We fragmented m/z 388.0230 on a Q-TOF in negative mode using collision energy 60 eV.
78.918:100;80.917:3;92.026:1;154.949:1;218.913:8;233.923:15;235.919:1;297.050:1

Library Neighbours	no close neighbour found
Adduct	[M-H]-
Neutral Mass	389.0296
Formula	C15H20BrNO4S
Diagnostic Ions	78.918 = bromide
Smiles	O=C(O)C1CCCCCCC1NS(=O)(=O)c1cccc(Br)c1
Name	2-(3-bromobenzenesulfonamido)cyclooctane-1-carboxylic acid
